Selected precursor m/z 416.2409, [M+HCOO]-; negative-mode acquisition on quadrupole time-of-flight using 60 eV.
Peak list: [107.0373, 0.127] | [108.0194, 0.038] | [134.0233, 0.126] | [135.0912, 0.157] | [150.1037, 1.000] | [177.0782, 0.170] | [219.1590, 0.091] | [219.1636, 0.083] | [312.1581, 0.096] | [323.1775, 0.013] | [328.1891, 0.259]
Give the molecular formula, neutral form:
C19H29N7O
Connectivity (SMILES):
Cc1cc(N2CCN(C(=O)c3cnn(C(C)C)c3N)CC2)nc(C(C)C)n1
